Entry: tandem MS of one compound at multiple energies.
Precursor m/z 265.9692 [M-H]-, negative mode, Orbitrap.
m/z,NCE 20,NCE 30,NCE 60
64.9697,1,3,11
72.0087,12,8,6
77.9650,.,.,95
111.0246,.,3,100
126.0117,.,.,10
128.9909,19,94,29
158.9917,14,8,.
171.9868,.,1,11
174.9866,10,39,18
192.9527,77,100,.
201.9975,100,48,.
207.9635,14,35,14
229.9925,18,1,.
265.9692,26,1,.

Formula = C8H7ClFNO4S
Smiles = O=C(O)CNS(=O)(=O)c1ccc(F)cc1Cl
